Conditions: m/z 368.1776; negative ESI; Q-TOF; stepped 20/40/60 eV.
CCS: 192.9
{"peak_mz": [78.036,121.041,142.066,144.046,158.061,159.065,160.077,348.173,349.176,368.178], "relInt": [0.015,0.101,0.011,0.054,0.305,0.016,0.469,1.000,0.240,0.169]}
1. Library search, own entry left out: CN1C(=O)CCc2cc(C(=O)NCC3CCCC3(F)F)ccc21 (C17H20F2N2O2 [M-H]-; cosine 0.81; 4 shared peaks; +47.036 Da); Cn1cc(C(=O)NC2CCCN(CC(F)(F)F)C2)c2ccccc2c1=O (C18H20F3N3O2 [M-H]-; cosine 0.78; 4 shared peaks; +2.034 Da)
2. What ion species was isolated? [M-H]-
3. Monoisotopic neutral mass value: 369.1853
4. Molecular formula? C21H24FN3O2
5. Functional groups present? amide, benzene ring, pyridine, piperidine, aryl fluoride
6. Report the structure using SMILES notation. CC(Cc1ccccc1F)C(=O)NC1CCN(C(=O)c2ccncc2)CC1
7. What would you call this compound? 3-(2-fluorophenyl)-2-methyl-N-[1-(pyridine-4-carbonyl)piperidin-4-yl]propanamide
